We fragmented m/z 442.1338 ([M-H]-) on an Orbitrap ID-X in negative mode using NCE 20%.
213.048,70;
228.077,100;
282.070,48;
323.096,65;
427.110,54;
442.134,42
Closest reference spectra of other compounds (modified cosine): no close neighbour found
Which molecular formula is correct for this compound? C24H21N5O2S
Assign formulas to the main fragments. 427.110 C23H17N5O2S-; 228.077 C12H10N3O2-; 213.048 C12H9N2S-
Structure, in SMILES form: Cc1nn(-c2ccccc2)c2sc(C(=O)Nc3c(C)n(C)n(-c4ccccc4)c3=O)cc12
